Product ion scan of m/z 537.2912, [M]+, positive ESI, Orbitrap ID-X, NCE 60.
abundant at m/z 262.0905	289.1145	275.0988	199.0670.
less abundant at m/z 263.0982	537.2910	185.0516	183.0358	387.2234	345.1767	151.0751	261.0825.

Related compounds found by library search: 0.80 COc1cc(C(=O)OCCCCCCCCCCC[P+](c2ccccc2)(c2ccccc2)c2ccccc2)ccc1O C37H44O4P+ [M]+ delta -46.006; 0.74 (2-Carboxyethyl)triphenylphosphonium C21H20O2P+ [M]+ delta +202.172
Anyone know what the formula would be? C36H42O2P+
Proposed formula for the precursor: C36H42O2P+
Q: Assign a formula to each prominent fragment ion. 289.1145 C20H18P+, 275.0988 C19H16P+, 262.0905 C18H15P+
Which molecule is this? SKQ-1 ion
Elucidated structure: c1([P+](CCCCCCCCCCC2=CC(=O)C(C)=C(C)C2=O)(c2ccccc2)c2ccccc2)ccccc1
